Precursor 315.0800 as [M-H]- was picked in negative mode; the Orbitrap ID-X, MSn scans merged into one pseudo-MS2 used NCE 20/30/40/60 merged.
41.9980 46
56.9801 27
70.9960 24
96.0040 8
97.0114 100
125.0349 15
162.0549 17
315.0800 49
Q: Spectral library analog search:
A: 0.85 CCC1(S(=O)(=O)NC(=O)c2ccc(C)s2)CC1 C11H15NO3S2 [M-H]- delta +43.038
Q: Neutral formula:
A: C16H16N2O3S
Q: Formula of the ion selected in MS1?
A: C16H15N2O3S-
Q: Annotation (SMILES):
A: Cc1csc(C(=O)NCc2ccc(-c3c(C)noc3C)o2)c1
